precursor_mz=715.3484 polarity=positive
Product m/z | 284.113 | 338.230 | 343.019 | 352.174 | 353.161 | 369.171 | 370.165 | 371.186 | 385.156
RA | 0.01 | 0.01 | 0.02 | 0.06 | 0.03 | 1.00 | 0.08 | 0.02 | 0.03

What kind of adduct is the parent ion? [2M+Na]+. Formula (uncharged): C18H23FN4O2. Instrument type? Bruker timsTOF Pro 2. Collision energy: 40 eV. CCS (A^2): 250.1.
